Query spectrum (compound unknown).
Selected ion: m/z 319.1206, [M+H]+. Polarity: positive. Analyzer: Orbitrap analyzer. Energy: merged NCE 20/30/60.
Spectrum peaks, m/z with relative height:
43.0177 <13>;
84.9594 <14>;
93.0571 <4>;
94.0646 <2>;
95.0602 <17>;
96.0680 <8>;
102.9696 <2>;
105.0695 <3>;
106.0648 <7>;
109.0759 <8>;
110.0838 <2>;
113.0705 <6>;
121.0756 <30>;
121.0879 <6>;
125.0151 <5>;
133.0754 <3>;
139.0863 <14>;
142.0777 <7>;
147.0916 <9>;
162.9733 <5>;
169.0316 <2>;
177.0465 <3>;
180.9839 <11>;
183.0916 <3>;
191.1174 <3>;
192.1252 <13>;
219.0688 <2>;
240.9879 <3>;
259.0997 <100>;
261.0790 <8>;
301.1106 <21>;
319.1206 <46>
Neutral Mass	318.1135
Precursor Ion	C17H20ClN2O2+
Fragments	301.1106 C17H18ClN2O+, 259.0997 C15H16ClN2+, 139.0863 C7H11N2O+, 121.0756 C7H9N2+, 95.0602 C5H7N2+
Neutral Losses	H2O (water) to 301.1106
Formula	C17H19ClN2O2
Rdbe	9
Groups	ketone, alcohol, benzene ring, pyrazole, aryl chloride
Smiles	CC(=O)C1C(c2ccc(Cl)cc2)c2c(n[nH]c2C)CC1(C)O
